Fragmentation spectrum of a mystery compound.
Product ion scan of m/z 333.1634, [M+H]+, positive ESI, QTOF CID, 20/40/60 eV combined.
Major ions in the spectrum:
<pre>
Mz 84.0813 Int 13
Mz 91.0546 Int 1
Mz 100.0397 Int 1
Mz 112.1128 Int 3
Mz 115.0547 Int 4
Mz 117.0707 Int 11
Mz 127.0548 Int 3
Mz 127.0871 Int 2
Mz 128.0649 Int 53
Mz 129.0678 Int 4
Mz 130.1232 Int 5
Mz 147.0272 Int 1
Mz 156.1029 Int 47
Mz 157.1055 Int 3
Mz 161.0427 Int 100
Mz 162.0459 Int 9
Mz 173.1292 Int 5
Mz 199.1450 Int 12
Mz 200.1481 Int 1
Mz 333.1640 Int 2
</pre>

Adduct [M+H]+ -> M = 333.1634 - 1.0073 = 332.1561 Da
My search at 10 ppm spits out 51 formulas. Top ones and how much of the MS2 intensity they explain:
C18H24N2O2S +0.8 ppm, 79%
C8H22F2N8O2S +2.0 ppm, 77%
C11H21FN8OS +5.5 ppm, 76%
C18H24N2O2S accounts for the largest share of fragment intensity and is selected (+0.8 ppm, RDBE 8).
Interpreting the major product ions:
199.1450 C10H19N2O2+, loss of C8H6S
173.1292 C8H17N2O2+, loss of C10H8S
161.0427 C10H9S+, loss of C8H16N2O2
156.1029 C8H14NO2+, loss of C10H11NS
130.1232 C7H16NO+, loss of C11H9NOS
112.1128 C7H14N+, loss of C11H11NO2S
84.0813 C5H10N+, loss of C13H15NO2S; tetrahydropyridinium (piperidine type)
Which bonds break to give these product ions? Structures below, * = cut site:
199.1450 *C(C)NC(=O)N1CCC(OCC)CC1
173.1292 *NC(=O)N1CCC(OCC)CC1
161.0427 *C(C)c1csc2ccccc12
156.1029 *C(=O)N1CCC(OCC)CC1
On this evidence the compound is N-[1-(1-benzothiophen-3-yl)ethyl]-4-ethoxypiperidine-1-carboxamide (C18H24N2O2S), SMILES c1ccc2scc(C(C)NC(=O)N3CCC(OCC)CC3)c2c1.
